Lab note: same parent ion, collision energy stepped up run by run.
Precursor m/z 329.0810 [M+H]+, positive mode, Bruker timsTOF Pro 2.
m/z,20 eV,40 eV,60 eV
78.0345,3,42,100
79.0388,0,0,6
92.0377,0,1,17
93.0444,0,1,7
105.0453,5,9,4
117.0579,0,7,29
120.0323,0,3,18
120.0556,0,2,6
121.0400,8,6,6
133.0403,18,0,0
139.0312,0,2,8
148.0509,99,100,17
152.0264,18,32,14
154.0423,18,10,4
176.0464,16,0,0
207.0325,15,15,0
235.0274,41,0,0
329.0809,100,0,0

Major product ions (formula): 154.0423 C8H9ClN+, 152.0264 C8H7ClN+, 148.0509 C7H6N3O+, 133.0403 C7H5N2O+, 117.0579 C8H7N+
What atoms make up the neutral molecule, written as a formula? C16H13ClN4O2
Assigned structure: O=C(Cn1nc2ccccn2c1=O)N1Cc2cccc(Cl)c2C1
